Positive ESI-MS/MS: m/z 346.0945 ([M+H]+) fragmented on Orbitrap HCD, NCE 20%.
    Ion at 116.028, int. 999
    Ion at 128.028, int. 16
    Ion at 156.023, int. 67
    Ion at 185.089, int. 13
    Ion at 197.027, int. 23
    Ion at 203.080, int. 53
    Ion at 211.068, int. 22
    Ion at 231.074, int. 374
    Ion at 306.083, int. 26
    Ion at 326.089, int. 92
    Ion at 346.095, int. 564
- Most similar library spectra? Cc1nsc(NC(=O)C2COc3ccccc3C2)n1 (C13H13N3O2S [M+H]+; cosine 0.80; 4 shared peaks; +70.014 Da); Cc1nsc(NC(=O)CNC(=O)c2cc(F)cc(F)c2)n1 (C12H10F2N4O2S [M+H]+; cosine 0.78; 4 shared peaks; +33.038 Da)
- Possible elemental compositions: C13H14F3N5OS (+0.3 ppm), C15H12FN5O4 (-0.3 ppm), C10H21ClN3O6P (+4.6 ppm); 43 CHNOPSFCl formulas within 5 ppm
- Formula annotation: C13H14F3N5OS
- Which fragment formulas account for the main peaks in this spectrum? 326.089 C13H14F2N5OS+; 231.074 C10H10F3N2O+; 203.080 C9H10F3N2+; 156.023 C5H6N3OS+; 116.028 C3H6N3S+
- Any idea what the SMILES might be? Cc1nnc(NC(=O)Cn2nc(C(F)(F)F)c3c2CCCC3)s1
